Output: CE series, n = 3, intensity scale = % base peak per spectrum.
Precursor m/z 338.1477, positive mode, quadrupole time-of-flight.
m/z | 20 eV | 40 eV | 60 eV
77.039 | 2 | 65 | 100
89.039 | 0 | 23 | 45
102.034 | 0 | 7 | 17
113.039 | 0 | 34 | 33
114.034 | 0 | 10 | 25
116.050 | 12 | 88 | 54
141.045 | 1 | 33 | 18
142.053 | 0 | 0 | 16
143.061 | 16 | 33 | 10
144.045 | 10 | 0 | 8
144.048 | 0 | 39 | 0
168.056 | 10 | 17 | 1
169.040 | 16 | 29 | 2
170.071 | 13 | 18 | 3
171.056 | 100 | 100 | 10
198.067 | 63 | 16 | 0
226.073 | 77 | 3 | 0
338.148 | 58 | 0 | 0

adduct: [M+H]+
fragments: 226.073 C11H8N5O+; 77.039 C6H5+
formula: C15H15N9O
smiles: C(C)Cn1nnnc1Cn1nnc2c(cnn2-c2ccccc2)c1=O
